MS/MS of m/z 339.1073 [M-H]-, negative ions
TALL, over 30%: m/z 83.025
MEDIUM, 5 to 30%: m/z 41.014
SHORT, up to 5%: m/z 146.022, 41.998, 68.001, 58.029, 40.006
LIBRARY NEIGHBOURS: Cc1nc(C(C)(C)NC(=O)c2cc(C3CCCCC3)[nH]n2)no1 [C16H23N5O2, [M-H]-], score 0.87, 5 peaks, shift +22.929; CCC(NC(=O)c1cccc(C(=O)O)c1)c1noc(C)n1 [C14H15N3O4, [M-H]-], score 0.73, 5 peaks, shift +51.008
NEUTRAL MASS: 340.1147
CANDIDATE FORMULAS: C15H15F3N4O2 (-0.4 ppm), C7H17ClF4N8O (-1.2 ppm), C8H15F3N10S (-2.4 ppm), C18H17FN4S (-3.6 ppm); 39 CHNOPSFCl formulas within 5 ppm
FORMULA: C15H15F3N4O2
FRAGMENTS: 146.022 C6H3F3N-; 83.025 C3H3N2O-; 41.014 CHN2-
GROUPS: amide, pyridine, trifluoromethyl
SMILES: Cc1nc(C2(NC(=O)c3ccc(C(F)(F)F)nc3)CCCC2)no1
INSTRUMENT: Orbitrap ID-X
COLLISION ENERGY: NCE 60
